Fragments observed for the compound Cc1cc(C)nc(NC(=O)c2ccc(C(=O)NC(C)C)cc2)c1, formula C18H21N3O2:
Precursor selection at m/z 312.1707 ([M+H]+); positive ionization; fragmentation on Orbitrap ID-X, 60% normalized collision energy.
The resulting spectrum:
77.038/14 "C6H5+" | 79.054/100 "C6H7+" | 91.054/11 "C7H7+" | 93.069/8 | 95.049/31 | 103.017/47 "C7H3O+" | 104.025/5 | 105.033/42 "C7H5O+" | 106.065/86 "C7H8N+" | 117.070/16 | 119.073/12 "C8H9N+" | 120.044/8 "C7H6NO+" | 124.075/65 | 129.044/18 "C8H5N2+" | 133.028/5 "C8H5O2+" | 134.096/47 "C9H12N+" | 147.068/17 "C9H9NO+" | 148.039/20 "C8H6NO2+" | 162.091/5 "C10H12NO+" | 190.086/59 "C11H12NO2+"
